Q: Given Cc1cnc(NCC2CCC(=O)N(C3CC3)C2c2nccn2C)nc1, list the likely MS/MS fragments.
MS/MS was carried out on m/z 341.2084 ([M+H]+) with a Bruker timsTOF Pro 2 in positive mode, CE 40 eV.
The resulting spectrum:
m/e:
163.088, 122.073, 121.077, 135.092, 220.145, 150.092, 133.077
Height:
100, 39, 30, 26, 18, 14, 9
Collision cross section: 178.5
